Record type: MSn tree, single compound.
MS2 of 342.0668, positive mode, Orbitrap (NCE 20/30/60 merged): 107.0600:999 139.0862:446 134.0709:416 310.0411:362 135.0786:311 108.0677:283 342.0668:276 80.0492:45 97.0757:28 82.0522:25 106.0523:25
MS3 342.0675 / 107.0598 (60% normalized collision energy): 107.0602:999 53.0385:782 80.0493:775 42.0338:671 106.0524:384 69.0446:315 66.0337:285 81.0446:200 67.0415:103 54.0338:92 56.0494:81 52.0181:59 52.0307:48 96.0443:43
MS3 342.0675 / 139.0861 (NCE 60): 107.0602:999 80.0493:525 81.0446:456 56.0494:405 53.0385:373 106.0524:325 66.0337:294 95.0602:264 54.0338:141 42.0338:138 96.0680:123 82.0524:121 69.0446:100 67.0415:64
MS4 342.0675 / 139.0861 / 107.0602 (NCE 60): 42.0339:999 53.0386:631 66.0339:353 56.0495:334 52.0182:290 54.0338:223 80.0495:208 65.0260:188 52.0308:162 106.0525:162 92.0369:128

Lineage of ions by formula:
C14H17ClN3O3S+, minus C8H10ClNO3S gives C6H7N2+
C14H17ClN3O3S+, minus C7H6ClNO2S gives C7H11N2O+, minus CH4O gives C6H7N2+
adduct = [M+H]+
formula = C14H16ClN3O3S
smiles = COC1(c2nccn2C)CN(S(=O)(=O)c2cccc(Cl)c2)C1
